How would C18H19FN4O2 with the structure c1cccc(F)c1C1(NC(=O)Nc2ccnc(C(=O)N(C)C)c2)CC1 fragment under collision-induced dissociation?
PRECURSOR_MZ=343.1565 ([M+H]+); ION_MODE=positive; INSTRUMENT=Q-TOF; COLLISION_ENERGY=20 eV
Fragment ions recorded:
{"mz_values": [93.045, 121.040, 152.088, 166.098, 192.077, 343.157],
 "intensity_values": [2.1, 3.2, 5.4, 64.2, 33.8, 100.0]}
CCS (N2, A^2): 181.0
